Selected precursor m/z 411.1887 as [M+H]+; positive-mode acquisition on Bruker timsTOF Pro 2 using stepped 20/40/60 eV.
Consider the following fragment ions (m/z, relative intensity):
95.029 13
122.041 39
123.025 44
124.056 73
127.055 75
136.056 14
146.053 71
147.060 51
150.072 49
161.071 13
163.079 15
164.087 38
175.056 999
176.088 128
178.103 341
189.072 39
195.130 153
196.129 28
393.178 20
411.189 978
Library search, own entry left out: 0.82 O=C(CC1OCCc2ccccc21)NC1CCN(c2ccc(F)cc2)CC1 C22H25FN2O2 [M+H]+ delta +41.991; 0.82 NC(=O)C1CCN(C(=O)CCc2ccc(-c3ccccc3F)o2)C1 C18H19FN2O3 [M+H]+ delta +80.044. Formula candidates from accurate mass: C27H26N2S (-0.6 ppm), C24H24F2N2O2 (+2.0 ppm), C14H22F4N8O2 (+3.0 ppm), C18H27ClN6O3 (-4.6 ppm), C20H31N2O3PS (+5.2 ppm); 124 CHNOPSFCl formulas within 10 ppm. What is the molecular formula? C24H24F2N2O2. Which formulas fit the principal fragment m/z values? 164.087 C10H11FN+; 150.072 C9H9FN+; 147.060 C10H8F+; 146.053 C10H7F+; 127.055 C10H7+; 124.056 C7H7FN+. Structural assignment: c1(F)ccc(N2CCC(CNC(=O)CCc3ccc(-c4ccccc4F)o3)C2)cc1. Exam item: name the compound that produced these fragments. 3-[5-(2-fluorophenyl)furan-2-yl]-N-{[1-(4-fluorophenyl)pyrrolidin-3-yl]methyl}propanamide.
